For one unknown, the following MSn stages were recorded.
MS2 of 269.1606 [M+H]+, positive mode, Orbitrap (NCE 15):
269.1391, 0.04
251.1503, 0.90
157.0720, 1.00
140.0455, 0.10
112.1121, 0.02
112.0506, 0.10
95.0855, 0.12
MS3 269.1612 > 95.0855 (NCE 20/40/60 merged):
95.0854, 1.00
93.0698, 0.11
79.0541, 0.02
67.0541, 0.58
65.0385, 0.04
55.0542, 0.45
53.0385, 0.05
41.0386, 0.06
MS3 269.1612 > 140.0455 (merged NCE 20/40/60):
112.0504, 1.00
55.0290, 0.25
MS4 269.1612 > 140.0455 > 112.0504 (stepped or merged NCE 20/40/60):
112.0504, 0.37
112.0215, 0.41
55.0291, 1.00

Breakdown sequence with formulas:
C12H21N4O3+ -(C5H10N4O3)-> C7H11+
C12H21N4O3+ -(C7H15NO)-> C5H6N3O2+ -(CO)-> C4H6N3O+
Question: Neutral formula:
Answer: C12H20N4O3
Question: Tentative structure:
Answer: Cn1cnn(CC(=O)NCC2(O)CCCCC2)c1=O
